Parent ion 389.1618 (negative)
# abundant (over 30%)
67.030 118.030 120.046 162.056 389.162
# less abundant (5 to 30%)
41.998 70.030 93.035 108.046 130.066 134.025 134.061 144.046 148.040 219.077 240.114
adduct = [M-H]-
formula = C22H22N4O3
fragments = 162.056 C9H8NO2-; 144.046 C9H6NO-; 120.046 C7H6NO-; 118.030 C7H4NO-; 108.046 C6H6NO-; 70.030 C3H4NO-; 67.030 C3H3N2-; 41.998 CNO-
rdbe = 14
smiles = CC1Oc2ccccc2N(CC(=O)NCc2ccccc2Cn2ccnc2)C1=O
instrument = Orbitrap ID-X, MSn scans merged into one pseudo-MS2
collision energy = stepped or merged NCE 20/30/40/60
